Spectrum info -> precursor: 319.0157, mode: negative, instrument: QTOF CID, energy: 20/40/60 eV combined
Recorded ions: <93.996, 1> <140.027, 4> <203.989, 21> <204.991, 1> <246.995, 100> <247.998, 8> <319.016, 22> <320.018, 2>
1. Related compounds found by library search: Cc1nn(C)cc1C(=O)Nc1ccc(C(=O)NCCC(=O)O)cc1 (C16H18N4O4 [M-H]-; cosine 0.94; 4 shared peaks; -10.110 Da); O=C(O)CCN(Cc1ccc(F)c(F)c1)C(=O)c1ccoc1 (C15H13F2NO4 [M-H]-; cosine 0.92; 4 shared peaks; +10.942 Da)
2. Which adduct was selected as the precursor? [M-H]-
3. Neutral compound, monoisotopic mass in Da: 320.0234
4. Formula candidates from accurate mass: C11H13ClN2O5S (-1.2 ppm), C10H10F5O4P (-2.2 ppm), C11H14FN2O2PS2 (+3.6 ppm); 101 CHNOPSFCl formulas within 10 ppm
5. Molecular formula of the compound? C11H13ClN2O5S
6. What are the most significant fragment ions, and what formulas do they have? 246.995 C8H8ClN2O3S-, 203.989 C7H7ClNO2S-
7. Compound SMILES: CN(CCC(=O)O)S(=O)(=O)c1cc(Cl)cc(C(N)=O)c1
